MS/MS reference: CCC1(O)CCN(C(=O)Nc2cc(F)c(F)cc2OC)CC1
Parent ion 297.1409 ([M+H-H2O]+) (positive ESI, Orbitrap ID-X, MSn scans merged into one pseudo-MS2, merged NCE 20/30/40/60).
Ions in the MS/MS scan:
strong (>30%): 55.054 70.065 96.081 112.112 138.091 297.141
medium (5-30%): 42.034 56.049 63.998 67.054 83.085 95.085 110.096 158.042 215.062
